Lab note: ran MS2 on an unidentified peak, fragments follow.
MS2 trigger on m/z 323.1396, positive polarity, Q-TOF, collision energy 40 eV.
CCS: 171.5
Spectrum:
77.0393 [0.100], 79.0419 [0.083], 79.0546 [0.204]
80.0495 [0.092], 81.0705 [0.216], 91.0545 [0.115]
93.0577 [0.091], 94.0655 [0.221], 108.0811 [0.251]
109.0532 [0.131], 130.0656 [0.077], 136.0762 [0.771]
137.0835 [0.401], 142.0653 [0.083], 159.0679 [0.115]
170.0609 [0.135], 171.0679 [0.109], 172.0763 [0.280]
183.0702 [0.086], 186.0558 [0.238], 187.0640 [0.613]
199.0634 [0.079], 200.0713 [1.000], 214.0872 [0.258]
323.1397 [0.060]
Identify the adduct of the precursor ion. [M+H]+. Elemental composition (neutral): C19H18N2O3. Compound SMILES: c1cncc(Oc2cccc(OCc3noc4c3CCCC4)c2)c1. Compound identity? 3-{[3-(pyridin-3-yloxy)phenoxy]methyl}-4,5,6,7-tetrahydro-1,2-benzoxazole.
